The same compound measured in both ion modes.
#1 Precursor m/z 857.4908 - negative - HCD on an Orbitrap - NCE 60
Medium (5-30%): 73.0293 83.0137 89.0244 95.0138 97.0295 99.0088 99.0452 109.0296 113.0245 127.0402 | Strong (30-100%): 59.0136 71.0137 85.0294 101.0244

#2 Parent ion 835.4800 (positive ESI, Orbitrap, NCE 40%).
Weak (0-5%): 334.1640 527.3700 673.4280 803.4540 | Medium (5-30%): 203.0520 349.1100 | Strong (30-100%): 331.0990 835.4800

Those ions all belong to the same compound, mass 812.4926 from 857.4908 as [M+HCOO]-, 812.4908 from 835.4800 as [M+Na]+.
- Top-ranked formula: C43H72O14
- Write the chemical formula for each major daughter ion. from the [M+Na]+ precursor, 349.1100 C12H22NaO10+, 331.0990 C12H20NaO9+, 203.0520 C6H12NaO6+
- Identify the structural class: Lipids and lipid-like molecules > Prenol lipids
- Which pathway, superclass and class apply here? Terpenoids / Triterpenoids / Oleanane triterpenoids
- Proposed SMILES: COC1C=C2C3CC(C)(C)CCC3(CO)C(O)CC2(C)C2(C)CCC3C(C)(CO)C(OC4OC(C)C(O)C(OC5OC(CO)C(O)C(O)C5O)C4O)CCC3(C)C12
- Family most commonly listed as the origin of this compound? Apiaceae
